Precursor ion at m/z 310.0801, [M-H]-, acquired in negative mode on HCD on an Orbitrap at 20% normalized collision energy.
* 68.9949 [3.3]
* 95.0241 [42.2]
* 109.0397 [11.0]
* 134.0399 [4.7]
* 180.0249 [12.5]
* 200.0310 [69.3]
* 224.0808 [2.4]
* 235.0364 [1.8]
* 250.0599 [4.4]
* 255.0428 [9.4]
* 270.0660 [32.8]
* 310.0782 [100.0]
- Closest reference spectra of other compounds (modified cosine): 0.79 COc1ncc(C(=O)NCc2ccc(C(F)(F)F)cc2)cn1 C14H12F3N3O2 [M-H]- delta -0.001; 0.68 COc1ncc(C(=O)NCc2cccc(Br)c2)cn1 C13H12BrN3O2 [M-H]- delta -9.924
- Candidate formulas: C14H12F3N3O2 (-2.5 ppm), C10H18ClN3O6 (-3.3 ppm), C7H12F3N9S (-4.7 ppm); 25 CHNOPSFCl formulas within 5 ppm
- Write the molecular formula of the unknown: C14H12F3N3O2
- Interpreted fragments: 270.0660 C14H9FN3O2-; 255.0428 C13H6FN3O2-; 134.0399 C8H5FN-; 109.0397 C5H5N2O-; 95.0241 C4H3N2O-
- From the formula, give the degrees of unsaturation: 9
- Connectivity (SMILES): COc1ncc(C(=O)NCc2ccccc2C(F)(F)F)cn1
- Name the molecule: 2-METHOXY-N-{[2-(TRIFLUOROMETHYL)PHENYL]METHYL}PYRIMIDINE-5-CARBOXAMIDE
